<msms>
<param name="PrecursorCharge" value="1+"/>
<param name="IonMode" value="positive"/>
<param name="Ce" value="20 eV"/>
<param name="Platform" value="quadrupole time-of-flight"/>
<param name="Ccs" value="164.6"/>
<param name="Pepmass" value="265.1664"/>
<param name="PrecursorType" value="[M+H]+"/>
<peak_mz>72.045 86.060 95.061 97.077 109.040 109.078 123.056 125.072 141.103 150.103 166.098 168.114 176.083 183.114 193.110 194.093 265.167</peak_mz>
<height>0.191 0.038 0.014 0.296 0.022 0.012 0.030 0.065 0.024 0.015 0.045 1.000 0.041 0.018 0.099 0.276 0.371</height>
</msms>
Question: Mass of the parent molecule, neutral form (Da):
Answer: 264.1586
Question: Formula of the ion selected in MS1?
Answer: C13H21N4O2+
Question: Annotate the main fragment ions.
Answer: 194.093 C9H12N3O2+, 168.114 C8H14N3O+, 97.077 C5H9N2+
Question: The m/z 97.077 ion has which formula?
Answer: C5H9N2+
Question: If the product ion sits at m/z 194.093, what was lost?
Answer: C4H9N
Question: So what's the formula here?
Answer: C13H20N4O2
Question: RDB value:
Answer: 6
Question: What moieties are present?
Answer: urea; morpholine; pyrazole
Question: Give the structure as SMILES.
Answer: C=C(C)CNC(=O)N1CCOC(c2ccnn2C)C1
Question: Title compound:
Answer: 2-(1-methyl-1H-pyrazol-5-yl)-N-(2-methylprop-2-en-1-yl)morpholine-4-carboxamide
